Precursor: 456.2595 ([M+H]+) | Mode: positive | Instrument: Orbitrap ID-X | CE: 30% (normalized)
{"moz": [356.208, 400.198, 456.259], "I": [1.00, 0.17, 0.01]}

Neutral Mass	455.2533
Neutral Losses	C4H8 (butene) to 400.198; C5H8O2 (a Boc group, as isobutene + CO2) to 356.208
Formula	C24H33N5O4
Rdbe	11
Smiles	Cc1cc(N2CCN(C3CC(C(=O)O)N(C(=O)OC(C)(C)C)C3)CC2)n(-c2ccccc2)n1
